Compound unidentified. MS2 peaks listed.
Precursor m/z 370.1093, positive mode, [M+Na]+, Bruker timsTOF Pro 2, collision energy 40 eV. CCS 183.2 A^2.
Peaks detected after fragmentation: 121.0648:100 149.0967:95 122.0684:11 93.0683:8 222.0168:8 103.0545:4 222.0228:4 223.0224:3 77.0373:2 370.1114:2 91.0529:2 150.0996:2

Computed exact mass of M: 347.1191. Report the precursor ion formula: C18H21NNaO4S+. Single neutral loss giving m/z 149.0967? C8H8NNaO3S. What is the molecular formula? C18H21NO4S. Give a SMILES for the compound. CCOc1ccc(C(C)NC(=O)c2ccccc2S(C)(=O)=O)cc1.
